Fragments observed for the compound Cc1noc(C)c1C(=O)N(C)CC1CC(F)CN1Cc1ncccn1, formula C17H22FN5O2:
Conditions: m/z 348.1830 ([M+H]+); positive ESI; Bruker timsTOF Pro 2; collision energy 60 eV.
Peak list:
[80.050,1.00] [82.029,0.53] [94.053,0.63] [94.065,0.64] [95.061,0.21] [107.060,0.70] [124.040,0.20]
CCS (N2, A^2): 177.8
